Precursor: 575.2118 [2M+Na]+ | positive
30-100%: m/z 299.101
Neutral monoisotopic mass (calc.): 276.1110
What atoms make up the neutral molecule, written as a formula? C14H16N2O4
Assigned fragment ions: 299.101 C14H16N2NaO4+
Total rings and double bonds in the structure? 8
Instrument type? Bruker timsTOF Pro 2
Collision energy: 20 eV
CCS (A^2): 238.1
